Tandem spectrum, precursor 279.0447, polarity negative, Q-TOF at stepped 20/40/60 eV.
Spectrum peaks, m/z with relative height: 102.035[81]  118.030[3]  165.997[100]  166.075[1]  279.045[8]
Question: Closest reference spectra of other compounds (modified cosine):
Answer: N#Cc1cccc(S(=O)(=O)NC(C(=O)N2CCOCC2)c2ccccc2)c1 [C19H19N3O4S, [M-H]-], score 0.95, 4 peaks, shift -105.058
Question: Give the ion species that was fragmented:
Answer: [M-H]-
Question: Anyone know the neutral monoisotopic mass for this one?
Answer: 280.0518
Question: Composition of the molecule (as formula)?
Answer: C12H12N2O4S
Question: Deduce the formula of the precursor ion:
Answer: C12H11N2O4S-
Question: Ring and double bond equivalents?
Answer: 8
Question: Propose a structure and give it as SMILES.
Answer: N#Cc1cccc(S(=O)(=O)N2CCCC2C(=O)O)c1
